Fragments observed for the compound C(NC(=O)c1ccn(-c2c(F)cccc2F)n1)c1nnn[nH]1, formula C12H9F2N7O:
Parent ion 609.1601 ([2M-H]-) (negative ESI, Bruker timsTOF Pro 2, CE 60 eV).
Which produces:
134.040 | 111 / 159.036 | 999 C9H4FN2- / 159.041 | 161 / 159.044 | 128 / 179.048 | 219
Ion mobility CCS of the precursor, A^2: 220.9
